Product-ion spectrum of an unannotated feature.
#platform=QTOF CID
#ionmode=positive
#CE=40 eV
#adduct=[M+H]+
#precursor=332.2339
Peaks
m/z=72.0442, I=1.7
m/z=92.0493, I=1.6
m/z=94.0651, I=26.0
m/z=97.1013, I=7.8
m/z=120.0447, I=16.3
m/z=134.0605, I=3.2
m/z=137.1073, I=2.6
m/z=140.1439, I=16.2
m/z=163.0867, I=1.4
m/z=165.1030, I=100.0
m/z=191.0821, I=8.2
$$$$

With [M+H]+ as the ion type, we get M = 332.2339 - 1.0073 = 331.2266.
A 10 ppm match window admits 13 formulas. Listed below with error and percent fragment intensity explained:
C19H29N3O2 +2.0 ppm, 97%
C14H30ClN7 +4.5 ppm, 81%
C12H26FN9O +6.6 ppm, 83%
C14H27F2N7 -9.0 ppm, 29%
C19H29N3O2 explains the most fragment signal, so it is taken as the formula (+2.0 ppm, 7 rings plus double bonds).
The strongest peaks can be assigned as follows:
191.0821 C10H11N2O2+, loss of C9H19N
165.1030 C9H13N2O+, loss of C10H17NO
140.1439 C9H18N+, loss of C10H12N2O2
134.0605 C8H8NO+, loss of C11H22N2O
120.0447 C7H6NO+, loss of C12H24N2O
97.1013 C7H13+, loss of C12H17N3O2
94.0651 C6H8N+, loss of C13H22N2O2
Suggested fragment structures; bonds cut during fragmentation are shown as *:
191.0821 *C(=O)Nc1cccc(C(=O)NCC)c1
165.1030 *Nc1cccc(C(=O)NCC)c1
140.1439 *CN(C)C1CCC(C)CC1
97.1013 *C1CCC(C)CC1
Formula C19H29N3O2 - structure CCNC(=O)c1cccc(NC(=O)CN(C)C2CCC(C)CC2)c1.
